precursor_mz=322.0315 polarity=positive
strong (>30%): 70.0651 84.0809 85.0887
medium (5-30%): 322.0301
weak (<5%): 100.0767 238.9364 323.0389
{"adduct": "[M+H]+", "formula": "C12H13ClFNO4S", "fragments": "85.0887 C5H11N+, 84.0809 C5H10N+, 70.0651 C4H8N+", "rdbe": "6", "smiles": "CCN(C1CC1)S(=O)(=O)c1cc(F)c(Cl)c(C(=O)O)c1", "name": "2-chloro-5-[cyclopropyl(ethyl)sulfamoyl]-3-fluorobenzoic acid", "instrument": "Bruker timsTOF Pro 2", "collision_energy": "20 eV", "ccs": "164.3"}
